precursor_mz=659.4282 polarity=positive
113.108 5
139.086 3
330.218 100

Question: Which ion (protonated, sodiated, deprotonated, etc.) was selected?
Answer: [2M+H]+
Question: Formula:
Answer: C19H27N3O2
Question: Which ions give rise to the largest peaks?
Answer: 330.218 C19H28N3O2+; 139.086 C7H11N2O+; 113.108 C6H13N2+
Question: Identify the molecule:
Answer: N-[(1-ethyl-3,4-dihydro-1H-2-benzopyran-1-yl)methyl]-2,5-diazabicyclo[2.2.2]octane-2-carboxamide
Question: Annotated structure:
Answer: CCC1(CNC(=O)N2CC3CCC2CN3)OCCc2ccccc21
Question: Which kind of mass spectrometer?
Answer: Bruker timsTOF Pro 2
Question: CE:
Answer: 40 eV
Question: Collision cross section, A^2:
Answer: 254.1
